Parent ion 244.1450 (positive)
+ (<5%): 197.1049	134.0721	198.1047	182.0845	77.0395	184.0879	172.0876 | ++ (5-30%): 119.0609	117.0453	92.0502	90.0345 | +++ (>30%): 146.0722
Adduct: [M+H]+
Candidate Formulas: C14H17N3O (+2.3 ppm), C11H18FN3O2 (-2.4 ppm), C12H22NO2P (-4.5 ppm), C9H17F4N3 (+7.7 ppm); 8 CHNOPSFCl formulas within 10 ppm
Formula: C14H17N3O
Precursor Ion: C14H18N3O+
Fragments: 146.0722 C8H8N3+; 119.0609 C7H7N2+; 117.0453 C7H5N2+
Smiles: c1(C#N)ccc(C)nc1N1CCC2(CCOC2)C1
Instrument: Bruker timsTOF Pro 2
Collision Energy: 40 eV
Ccs: 160.0
